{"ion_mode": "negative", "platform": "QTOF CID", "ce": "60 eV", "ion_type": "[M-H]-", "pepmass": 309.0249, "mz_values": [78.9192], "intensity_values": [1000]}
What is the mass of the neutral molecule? 310.0317
Which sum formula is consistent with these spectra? C13H15BrN2O2
Annotated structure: Cc1cc(Br)cc(C(=O)NC2CCC(=O)NC2)c1
